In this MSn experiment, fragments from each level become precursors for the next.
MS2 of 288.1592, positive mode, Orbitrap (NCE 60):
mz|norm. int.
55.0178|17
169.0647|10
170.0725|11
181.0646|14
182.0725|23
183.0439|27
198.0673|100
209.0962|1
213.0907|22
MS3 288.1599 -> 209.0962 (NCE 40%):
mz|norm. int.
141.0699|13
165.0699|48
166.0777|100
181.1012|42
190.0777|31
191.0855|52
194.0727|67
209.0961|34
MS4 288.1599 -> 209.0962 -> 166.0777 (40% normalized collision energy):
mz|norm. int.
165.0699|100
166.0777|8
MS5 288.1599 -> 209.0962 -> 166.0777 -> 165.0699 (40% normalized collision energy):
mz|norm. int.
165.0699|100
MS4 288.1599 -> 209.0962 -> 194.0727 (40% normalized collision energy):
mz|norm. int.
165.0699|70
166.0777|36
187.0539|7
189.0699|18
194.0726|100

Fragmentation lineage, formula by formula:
C17H22NO3+ -(C2H9NO2)-> C15H13O+ -(C2H3O)-> C13H10+ -(H)-> C13H9+
C17H22NO3+ -(C2H9NO2)-> C15H13O+ -(CH3)-> C14H10O+
adduct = [M+H]+
formula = C17H21NO3
class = Amaryllidaceae alkaloids / Galanthamine-type amaryllidaceae alkaloids
smiles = c1(OC)ccc2c3c1OC1CC(O)C=CC31CCN(C)C2
name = galanthamine
